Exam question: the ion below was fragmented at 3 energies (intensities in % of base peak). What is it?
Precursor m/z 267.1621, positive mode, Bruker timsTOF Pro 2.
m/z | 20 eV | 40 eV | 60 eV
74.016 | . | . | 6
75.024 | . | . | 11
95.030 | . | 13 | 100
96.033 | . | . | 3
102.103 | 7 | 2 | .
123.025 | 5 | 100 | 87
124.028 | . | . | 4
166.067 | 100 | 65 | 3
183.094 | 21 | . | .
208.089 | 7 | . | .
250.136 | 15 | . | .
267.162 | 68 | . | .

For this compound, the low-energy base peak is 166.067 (C9H9FNO+) and the high-energy base peak is 95.030 (C6H4F+).
Adduct: [M+H]+
Formula: C13H19FN4O
Smiles: CC(C)NC(N)=NCCNC(=O)c1ccc(F)cc1
